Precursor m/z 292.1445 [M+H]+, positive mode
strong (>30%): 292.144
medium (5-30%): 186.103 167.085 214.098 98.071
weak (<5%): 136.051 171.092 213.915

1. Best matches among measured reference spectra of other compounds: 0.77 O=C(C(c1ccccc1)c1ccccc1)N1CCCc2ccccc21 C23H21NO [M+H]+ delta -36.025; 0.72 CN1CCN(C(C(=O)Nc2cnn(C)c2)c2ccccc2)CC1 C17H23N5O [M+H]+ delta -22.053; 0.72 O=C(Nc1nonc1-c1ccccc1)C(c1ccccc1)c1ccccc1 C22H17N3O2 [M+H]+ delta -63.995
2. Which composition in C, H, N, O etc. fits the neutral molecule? C18H17N3O
3. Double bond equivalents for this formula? 12
4. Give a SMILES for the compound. Cn1cc(NC(=O)C(c2ccccc2)c2ccccc2)cn1
5. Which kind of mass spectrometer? Orbitrap ID-X
6. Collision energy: NCE 20
